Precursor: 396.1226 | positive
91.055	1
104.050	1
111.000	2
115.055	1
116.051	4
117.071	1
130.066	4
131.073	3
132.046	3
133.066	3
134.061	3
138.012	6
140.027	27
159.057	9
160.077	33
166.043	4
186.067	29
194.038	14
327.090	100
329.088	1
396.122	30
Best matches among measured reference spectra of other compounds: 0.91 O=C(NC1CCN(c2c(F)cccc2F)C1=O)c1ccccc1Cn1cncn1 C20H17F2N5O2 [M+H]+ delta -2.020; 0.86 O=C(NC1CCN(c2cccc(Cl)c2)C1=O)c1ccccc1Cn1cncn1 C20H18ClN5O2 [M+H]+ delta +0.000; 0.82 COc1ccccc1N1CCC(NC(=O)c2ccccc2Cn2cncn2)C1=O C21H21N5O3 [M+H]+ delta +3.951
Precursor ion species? [M+H]+
So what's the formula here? C20H18ClN5O2
State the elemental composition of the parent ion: C20H19ClN5O2+
What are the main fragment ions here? 327.090 C18H16ClN2O2+; 194.038 C10H9ClNO+; 166.043 C9H9ClN+; 160.077 C10H10NO+; 140.027 C7H7ClN+; 138.012 C7H5ClN+; 130.066 C9H8N+; 116.051 C8H6N+
Which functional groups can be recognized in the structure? amide, lactam, benzene ring, aryl chloride
Propose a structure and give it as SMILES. O=C(NC1CCN(c2ccc(Cl)cc2)C1=O)c1ccccc1Cn1cncn1
MS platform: Bruker timsTOF Pro 2
Collision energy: 20/40/60 eV combined
Collision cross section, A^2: 190.5
